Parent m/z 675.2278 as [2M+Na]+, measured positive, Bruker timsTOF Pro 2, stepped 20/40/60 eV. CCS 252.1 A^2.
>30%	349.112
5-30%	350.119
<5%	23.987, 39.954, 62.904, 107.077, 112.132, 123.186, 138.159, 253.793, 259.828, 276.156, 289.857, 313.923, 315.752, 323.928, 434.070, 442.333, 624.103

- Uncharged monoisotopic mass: 326.1201
- What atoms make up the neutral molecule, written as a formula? C17H18N4OS
- Rings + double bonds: 11
- Functional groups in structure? amide; benzene ring; thiophene
- Assigned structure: Cc1nc(C(NC(=O)CCc2ccsc2)c2ccccc2)n[nH]1
